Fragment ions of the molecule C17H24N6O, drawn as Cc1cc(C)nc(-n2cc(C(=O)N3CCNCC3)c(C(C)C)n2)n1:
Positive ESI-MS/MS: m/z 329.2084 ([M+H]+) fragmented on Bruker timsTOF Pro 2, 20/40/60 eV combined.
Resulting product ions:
mz 107.061 abund 8 <C6H7N2+>
mz 172.099 abund 3
mz 175.101 abund 4 <C9H11N4+>
mz 199.100 abund 2 <C11H11N4+>
mz 215.130 abund 15 <C12H15N4+>
mz 225.115 abund 3 <C13H13N4+>
mz 243.126 abund 100 <C13H15N4O+>
mz 329.209 abund 24 <C17H25N6O+>
